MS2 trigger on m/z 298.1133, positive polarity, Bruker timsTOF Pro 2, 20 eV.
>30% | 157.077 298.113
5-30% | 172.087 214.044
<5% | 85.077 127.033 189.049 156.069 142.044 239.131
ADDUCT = [M+H]+
FORMULA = C15H15N5S
SMILES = c1ccc(-c2ncc[nH]2)c(CNc2nc(C3CC3)ns2)c1
